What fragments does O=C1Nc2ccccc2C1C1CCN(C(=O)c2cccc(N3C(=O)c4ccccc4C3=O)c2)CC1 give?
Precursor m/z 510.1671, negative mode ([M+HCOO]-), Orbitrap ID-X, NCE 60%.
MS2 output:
41.998 4 CNO-
44.998 4
131.037 100 C8H5NO-
132.045 29 C8H6NO-
146.024 8 C8H4NO2-
158.061 67 C10H8NO-
170.060 7 C11H8NO-
171.069 3 C11H9NO-
186.092 45 C12H12NO-
265.061 3 C15H9N2O3-
464.161 2 C28H22N3O4-
